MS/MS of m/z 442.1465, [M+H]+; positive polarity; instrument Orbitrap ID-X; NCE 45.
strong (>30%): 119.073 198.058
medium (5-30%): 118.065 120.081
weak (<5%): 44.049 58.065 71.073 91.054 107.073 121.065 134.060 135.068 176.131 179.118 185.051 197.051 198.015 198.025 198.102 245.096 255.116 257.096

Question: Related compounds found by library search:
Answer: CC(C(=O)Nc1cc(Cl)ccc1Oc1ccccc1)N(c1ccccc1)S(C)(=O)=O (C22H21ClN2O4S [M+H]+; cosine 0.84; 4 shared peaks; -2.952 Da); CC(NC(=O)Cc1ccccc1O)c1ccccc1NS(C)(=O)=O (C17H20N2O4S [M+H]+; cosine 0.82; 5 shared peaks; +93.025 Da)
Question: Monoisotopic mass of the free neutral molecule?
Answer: 441.1392
Question: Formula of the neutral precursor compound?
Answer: C19H27N3O5S2
Question: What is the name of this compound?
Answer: Dofetilide
Question: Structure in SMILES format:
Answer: O(CCN(C)CCc1ccc(NS(C)(=O)=O)cc1)c1ccc(NS(C)(=O)=O)cc1
